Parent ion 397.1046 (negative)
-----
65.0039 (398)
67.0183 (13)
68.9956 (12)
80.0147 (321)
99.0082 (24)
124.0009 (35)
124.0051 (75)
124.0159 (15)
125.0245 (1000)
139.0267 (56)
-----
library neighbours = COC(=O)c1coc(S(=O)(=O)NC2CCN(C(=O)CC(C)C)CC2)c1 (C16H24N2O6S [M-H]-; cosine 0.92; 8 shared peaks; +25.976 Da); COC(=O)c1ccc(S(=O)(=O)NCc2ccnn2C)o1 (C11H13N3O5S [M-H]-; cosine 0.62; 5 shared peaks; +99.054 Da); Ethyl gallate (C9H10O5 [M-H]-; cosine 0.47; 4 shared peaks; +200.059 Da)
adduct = [M-H]-
formula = C15H21F3N2O5S
smiles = COC(=O)c1coc(S(=O)(=O)NC(C)C2CCN(CC(F)(F)F)CC2)c1
instrument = Bruker timsTOF Pro 2
collision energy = 60 eV
ccs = 190.4
